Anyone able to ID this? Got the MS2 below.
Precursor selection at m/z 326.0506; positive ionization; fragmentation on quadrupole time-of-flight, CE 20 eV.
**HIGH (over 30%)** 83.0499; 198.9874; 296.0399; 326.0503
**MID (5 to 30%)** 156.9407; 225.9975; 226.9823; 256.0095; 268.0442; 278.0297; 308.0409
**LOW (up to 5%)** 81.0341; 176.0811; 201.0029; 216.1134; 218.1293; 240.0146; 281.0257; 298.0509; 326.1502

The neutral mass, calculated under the [M+H]+ assumption, is 326.0506 - 1.0073 = 325.0433 Da.
Allowing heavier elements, C13H16BrN3O2 fits at +2.3 ppm (RDBE 7).
Main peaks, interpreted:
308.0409 C13H15BrN3O+, loss of water (H2O)
296.0399 C12H15BrN3O+, loss of formaldehyde (CH2O)
278.0297 C12H13BrN3+, loss of CH4O2
268.0442 C11H15BrN3+, loss of C2H2O2
256.0095 C9H11BrN3O+, loss of C4H6O
226.9823 C8H8BrN2O+, loss of C5H9NO
198.9874 C7H8BrN2+, loss of C6H9NO2
156.9407 C4H2BrN2+, loss of C9H15NO2
83.0499 C5H7O+, loss of C8H10BrN3O
Output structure CC(C)c1ncc(Br)c(C(=O)NC2C3COCC32)n1, formula C13H16BrN3O2.
Remember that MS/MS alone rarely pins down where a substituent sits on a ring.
